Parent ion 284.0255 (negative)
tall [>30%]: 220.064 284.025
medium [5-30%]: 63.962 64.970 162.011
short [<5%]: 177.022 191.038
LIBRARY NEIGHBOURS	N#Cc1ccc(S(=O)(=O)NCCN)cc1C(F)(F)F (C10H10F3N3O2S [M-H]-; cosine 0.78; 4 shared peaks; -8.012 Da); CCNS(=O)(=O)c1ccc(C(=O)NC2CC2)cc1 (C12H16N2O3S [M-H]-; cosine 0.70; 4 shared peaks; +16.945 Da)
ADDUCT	[M-H]-
FORMULA	C11H12ClN3O2S
FRAGMENTS	64.970 HO2S-, 63.962 O2S-
CLASS	Organoheterocyclic compounds / Isoquinolines and derivatives
SMILES	NCCNS(=O)(=O)c1ccc(Cl)c2ccncc12
INSTRUMENT	Orbitrap ID-X, MSn scans merged into one pseudo-MS2
COLLISION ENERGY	merged NCE 20/30/40/60
